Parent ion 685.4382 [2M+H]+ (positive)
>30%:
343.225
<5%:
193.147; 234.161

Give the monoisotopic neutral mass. 342.2168. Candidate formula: C18H26N6O. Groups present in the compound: amide, piperidine, pyrazole. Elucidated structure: Cc1ccc(NC2CCN(C(=O)c3cc(CC(C)C)n[nH]3)CC2)nn1. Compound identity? 6-methyl-N-{1-[3-(2-methylpropyl)-1H-pyrazole-5-carbonyl]piperidin-4-yl}pyridazin-3-amine. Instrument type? Bruker timsTOF Pro 2. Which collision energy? 40 eV. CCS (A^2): 260.9.
